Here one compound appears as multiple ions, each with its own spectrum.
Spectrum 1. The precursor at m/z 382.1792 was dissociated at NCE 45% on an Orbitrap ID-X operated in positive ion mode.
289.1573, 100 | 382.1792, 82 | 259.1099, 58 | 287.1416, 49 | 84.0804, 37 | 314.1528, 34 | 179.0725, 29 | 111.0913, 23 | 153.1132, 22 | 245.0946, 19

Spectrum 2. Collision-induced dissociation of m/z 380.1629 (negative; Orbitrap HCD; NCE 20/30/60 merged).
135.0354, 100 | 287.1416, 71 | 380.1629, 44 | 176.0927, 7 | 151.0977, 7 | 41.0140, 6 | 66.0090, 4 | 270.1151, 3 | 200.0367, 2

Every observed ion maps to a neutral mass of 381.1719 from 382.1792 as [M+H]+, 381.1702 from 380.1629 as [M-H]-.
What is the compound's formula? C19H20FN7O. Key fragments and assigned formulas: from the [M-H]- precursor, 287.1416 C14H16FN6-, 270.1151 C14H13FN5-, 176.0927 C8H10N5-, 41.0140 CHN2-. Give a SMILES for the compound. c1coc(C=NNc2nc(Nc3ccc(F)cc3)nc(N3CCCCC3)n2)c1.
